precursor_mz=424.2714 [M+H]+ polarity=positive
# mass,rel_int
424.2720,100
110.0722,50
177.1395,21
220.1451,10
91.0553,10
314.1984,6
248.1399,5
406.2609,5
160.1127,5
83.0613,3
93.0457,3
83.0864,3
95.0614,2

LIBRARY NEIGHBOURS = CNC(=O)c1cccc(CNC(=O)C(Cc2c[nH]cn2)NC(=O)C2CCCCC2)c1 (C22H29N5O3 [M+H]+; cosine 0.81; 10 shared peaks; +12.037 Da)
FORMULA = C24H33N5O2
DIAGNOSTIC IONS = 110.0722 = histidine immonium, 91.0553 = benzyl/tropylium
SMILES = c1ccccc1CN1CCC(NC(=O)C(Cc2c[nH]cn2)NC(=O)C2CCCCC2)C1
INSTRUMENT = Bruker timsTOF Pro 2
COLLISION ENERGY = stepped 20/40/60 eV
CCS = 207.1
